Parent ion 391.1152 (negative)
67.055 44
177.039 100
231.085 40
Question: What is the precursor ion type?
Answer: [M+Cl]-
Question: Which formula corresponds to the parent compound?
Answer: C16H19F3N4O2
Question: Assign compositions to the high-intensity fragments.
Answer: 231.085 C9H10F3N4-, 177.039 C5H4F3N4-, 67.055 C5H7-
Question: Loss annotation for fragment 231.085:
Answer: C7H9ClO2
Question: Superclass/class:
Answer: Amines
Question: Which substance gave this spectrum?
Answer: Ketohexokinase inhibitor 1
Question: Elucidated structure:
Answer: CC1CCN1c1nc(N2CC3C(CC(=O)O)C3C2)cc(C(F)(F)F)n1
Question: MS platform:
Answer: Orbitrap ID-X
Question: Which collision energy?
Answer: NCE 60%
